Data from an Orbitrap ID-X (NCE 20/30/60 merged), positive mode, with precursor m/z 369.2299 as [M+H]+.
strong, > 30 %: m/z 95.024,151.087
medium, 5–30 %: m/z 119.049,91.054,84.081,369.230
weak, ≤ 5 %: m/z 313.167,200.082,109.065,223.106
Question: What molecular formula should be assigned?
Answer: C21H28N4O2
Question: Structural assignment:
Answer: Cc1ccccc1C(=O)NC1CCN(C(=O)c2cnn(C(C)(C)C)c2)CC1
